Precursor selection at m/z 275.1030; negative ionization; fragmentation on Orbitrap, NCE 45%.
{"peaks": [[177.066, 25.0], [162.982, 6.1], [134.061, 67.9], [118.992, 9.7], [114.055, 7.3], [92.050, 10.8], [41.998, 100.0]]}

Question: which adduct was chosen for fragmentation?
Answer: [M-H]-
Question: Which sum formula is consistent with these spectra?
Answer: C14H16N2O4
Question: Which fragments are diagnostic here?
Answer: 41.998 = cyanate
Question: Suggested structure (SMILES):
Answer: O=C(O)C1(CNC(=O)c2ccc(NC(C)=O)cc2)CC1
